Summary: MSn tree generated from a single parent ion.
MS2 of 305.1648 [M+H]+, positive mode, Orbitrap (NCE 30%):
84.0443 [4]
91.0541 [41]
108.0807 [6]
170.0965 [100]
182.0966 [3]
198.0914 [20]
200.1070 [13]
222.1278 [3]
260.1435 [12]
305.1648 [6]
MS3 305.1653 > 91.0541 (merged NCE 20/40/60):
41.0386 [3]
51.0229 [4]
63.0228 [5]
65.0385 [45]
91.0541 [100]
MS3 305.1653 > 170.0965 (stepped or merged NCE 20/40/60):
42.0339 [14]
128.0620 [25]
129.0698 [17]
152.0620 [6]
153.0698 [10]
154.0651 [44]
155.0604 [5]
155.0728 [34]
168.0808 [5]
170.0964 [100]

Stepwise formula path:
C20H21N2O+ -(C13H14N2O)-> C7H7+
C20H21N2O+ -(C8H9NO)-> C12H12N+
formula: C20H20N2O
smiles: Cc1[nH]c2ccccc2c1C1CCC(=O)N1Cc1ccccc1
name: 1-benzyl-5-(2-methyl-1H-indol-3-yl)-2-pyrrolidinone
